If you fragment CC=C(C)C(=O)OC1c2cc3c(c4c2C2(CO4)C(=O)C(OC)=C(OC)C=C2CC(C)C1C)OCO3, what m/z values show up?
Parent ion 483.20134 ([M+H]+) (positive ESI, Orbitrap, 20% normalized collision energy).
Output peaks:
| m/z | RA |
| ----- | ----- |
| 383.14929 | 100 |
| 355.15405 | 64 |
| 323.12799 | 39 |
| 179.07060 | 24 |
| 267.10184 | 14 |
| 313.07138 | 7 |
| 325.14420 | 7 |
| 351.12268 | 6 |
